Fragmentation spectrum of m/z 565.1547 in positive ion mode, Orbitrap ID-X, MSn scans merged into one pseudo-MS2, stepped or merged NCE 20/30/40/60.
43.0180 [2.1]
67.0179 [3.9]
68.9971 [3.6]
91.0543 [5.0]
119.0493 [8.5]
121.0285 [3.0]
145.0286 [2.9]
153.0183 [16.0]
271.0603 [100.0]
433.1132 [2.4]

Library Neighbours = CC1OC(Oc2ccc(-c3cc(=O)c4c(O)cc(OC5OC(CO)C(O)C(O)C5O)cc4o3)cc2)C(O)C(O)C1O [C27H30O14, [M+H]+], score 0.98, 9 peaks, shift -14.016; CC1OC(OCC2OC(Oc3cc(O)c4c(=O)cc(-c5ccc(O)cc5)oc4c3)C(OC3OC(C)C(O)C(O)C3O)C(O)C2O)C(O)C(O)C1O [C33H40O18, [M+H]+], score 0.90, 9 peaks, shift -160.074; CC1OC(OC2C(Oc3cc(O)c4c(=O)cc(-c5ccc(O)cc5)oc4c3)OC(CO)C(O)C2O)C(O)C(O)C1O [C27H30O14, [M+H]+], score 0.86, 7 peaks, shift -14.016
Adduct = [M+H]+
Formula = C26H28O14
Np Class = Shikimates and Phenylpropanoids > Flavonoids > Flavones
Groups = phenol, alcohol, glycoside, benzene ring
Smiles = O=c1cc(-c2ccc(O)cc2)oc2cc(OC3OC(CO)C(O)C(O)C3OC3OCC(O)(CO)C3O)cc(O)c12
Name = apiin
Reported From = Petroselinum crispum, Linum salsoloides, Limonium axillare, Lens culinaris and others
